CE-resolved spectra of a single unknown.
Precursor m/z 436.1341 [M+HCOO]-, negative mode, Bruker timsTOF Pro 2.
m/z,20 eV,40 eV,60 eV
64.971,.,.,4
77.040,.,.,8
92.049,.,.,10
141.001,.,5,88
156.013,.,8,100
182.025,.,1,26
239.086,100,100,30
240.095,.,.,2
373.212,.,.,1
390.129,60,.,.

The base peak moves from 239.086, C11H15N2O2S-, at the lowest energy to 156.013, C6H6NO2S-, at the highest.
FORMULA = C19H22FN3O3S
SMILES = O=C(NCc1ccc(F)cc1)N1CCCN(S(=O)(=O)c2ccccc2)CC1
